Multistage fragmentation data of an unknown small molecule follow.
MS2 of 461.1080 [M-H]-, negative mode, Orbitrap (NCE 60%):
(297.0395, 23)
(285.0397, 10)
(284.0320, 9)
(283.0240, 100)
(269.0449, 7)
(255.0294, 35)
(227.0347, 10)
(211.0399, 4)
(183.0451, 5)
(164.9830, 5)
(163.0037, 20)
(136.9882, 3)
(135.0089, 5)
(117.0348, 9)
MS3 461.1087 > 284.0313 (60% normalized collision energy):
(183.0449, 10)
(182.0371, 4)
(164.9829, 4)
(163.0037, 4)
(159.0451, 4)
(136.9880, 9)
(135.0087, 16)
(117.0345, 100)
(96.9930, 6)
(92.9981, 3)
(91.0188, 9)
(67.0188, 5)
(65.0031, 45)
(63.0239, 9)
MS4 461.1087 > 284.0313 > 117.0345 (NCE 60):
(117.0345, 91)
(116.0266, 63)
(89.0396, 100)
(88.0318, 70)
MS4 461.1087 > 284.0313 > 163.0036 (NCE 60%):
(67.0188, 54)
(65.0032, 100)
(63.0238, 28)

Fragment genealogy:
C22H21O11- -(C7H13O5)-> C15H8O6-
Identify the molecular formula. C22H22O11. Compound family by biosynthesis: Shikimates and Phenylpropanoids; Flavonoids. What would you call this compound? Homoplantaginin. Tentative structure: COc1c(OC2OC(CO)C(O)C(O)C2O)cc2oc(-c3ccc(O)cc3)cc(=O)c2c1O.
